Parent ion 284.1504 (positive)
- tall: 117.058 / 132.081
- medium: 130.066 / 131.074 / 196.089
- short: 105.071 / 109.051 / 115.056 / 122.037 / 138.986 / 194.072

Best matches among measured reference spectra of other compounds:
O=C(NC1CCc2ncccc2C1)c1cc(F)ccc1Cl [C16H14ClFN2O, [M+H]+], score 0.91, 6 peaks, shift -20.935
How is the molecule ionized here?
[M+H]+
Monoisotopic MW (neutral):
283.1433
Candidate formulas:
C11H22FNO6 (0.0 ppm), C15H17N5O (-0.7 ppm), C13H22N3O2P (-6.5 ppm), C8H22N5O4P (+7.7 ppm), C11H25NO5S (-7.8 ppm); 16 CHNOPSFCl formulas within 10 ppm
Give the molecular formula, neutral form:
C15H17N5O
Groups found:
amide, secondary amine, benzene ring
Resolved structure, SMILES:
CNC(=O)c1ccc(NCc2ccc3c(c2)CNC3)nn1
Instrument:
Bruker timsTOF Pro 2
CE:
40 eV
CCS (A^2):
162.2
